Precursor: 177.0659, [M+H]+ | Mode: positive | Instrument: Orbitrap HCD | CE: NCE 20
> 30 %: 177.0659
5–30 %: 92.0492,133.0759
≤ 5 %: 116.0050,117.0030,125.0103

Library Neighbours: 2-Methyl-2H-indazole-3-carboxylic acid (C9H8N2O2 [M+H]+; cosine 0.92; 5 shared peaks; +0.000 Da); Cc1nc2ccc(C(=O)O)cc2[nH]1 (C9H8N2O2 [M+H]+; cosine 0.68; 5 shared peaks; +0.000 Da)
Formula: C9H8N2O2
Fragments: 133.0759 C8H9N2+
Smiles: Cc1[nH]nc2ccc(C(=O)O)cc12
